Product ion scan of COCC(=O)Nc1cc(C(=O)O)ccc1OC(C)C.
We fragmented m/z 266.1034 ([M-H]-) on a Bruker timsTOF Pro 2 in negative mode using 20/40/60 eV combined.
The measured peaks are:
179.059:100 222.114:92 107.038:73 266.104:26 224.058:4 178.014:3 134.025:3 146.026:3 223.048:3
